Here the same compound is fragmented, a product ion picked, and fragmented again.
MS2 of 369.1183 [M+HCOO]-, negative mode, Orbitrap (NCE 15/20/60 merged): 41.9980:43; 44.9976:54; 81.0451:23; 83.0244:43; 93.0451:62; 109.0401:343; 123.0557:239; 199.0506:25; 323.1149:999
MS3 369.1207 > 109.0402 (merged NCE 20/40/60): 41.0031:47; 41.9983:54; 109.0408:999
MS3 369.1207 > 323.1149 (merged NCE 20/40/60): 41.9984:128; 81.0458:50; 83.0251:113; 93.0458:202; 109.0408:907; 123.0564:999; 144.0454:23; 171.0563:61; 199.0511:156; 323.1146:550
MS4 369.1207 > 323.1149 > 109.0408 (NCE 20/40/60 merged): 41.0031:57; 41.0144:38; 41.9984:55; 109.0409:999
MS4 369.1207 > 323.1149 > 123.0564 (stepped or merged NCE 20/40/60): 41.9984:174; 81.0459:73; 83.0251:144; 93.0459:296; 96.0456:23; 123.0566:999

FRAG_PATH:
C18H17N4O5- -(C13H12N2O4)-> C5H5N2O-
C18H17N4O5- -(CH2O2)-> C17H15N4O3- -(C12H10N2O2)-> C5H5N2O-
C18H17N4O5- -(CH2O2)-> C17H15N4O3- -(C11H8N2O2)-> C6H7N2O-
FORMULA: C17H16N4O3
SMILES: Cc1cc(=O)n(CC(=O)NCc2ccc(-c3ccoc3)nc2)cn1
